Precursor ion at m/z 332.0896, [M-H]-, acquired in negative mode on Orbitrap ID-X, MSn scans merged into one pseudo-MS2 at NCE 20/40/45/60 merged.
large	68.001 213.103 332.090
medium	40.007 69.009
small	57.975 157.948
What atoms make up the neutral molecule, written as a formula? C16H19N3OS2
Any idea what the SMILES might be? CCSc1nnc(NC(=O)C2(c3ccccc3)CCCC2)s1
Record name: N-[5-(ethylsulfanyl)-1,3,4-thiadiazol-2-yl]-1-phenylcyclopentanecarboxamide
